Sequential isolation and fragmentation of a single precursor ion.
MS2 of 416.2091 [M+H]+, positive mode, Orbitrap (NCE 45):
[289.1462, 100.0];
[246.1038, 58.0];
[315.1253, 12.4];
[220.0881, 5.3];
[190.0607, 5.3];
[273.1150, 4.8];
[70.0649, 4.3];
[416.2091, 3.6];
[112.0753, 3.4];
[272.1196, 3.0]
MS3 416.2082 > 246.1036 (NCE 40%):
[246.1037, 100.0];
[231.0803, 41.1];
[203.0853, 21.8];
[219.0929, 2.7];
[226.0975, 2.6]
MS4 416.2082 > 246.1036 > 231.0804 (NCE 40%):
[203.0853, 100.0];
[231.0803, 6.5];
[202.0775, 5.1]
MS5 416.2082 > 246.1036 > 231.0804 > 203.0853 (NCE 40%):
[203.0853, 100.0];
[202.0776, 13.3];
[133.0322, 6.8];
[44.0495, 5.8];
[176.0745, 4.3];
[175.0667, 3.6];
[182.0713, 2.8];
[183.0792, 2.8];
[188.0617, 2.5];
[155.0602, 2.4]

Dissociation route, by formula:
C21H27FN5O3+ -(C8H14N2O2)-> C13H13FN3O+ -(CH3)-> C12H10FN3O+ -(CO)-> C11H10FN3+
Provide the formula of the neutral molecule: C21H26FN5O3. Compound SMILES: COc1ccc(-c2ncnc(N3CCN(C(=O)NC4CCOCC4)CC3)c2F)cc1.
